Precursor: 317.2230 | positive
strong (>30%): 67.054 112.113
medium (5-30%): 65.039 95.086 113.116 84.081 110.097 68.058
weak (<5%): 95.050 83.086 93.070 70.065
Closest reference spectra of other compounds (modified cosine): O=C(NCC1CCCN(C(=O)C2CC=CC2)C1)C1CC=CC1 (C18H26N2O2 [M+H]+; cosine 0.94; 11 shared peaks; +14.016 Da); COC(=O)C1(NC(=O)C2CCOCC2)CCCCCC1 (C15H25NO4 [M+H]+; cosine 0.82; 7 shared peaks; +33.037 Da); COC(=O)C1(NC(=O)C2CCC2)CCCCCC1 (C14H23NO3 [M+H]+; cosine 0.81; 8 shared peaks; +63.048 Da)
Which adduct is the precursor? [M+H]+
What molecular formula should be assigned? C19H28N2O2
SMILES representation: O=C(NCC1CCCCN(C(=O)C2CC=CC2)C1)C1CC=CC1
Proper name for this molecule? N-{[1-(cyclopent-3-ene-1-carbonyl)azepan-3-yl]methyl}cyclopent-3-ene-1-carboxamide
Instrument: Bruker timsTOF Pro 2
CE: 60 eV
Collision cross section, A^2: 178.8
